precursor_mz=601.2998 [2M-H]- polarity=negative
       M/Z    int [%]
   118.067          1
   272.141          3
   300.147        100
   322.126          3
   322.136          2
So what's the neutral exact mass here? 301.1539. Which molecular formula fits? C15H19N5O2. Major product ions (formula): 300.147 C15H18N5O2-. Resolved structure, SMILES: O=C(Nc1ccc(Cc2nnn[nH]2)cc1)C1(O)CCCCC1. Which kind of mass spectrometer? Bruker timsTOF Pro 2. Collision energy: 40 eV. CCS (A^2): 239.6.
